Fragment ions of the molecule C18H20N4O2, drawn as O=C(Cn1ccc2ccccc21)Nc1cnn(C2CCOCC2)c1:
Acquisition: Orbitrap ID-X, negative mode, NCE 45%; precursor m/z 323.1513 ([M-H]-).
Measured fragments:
**+++ (> 30 %)** 108.0196
**++ (5–30 %)** 116.0499 323.1499 156.0443 165.0673 239.0928
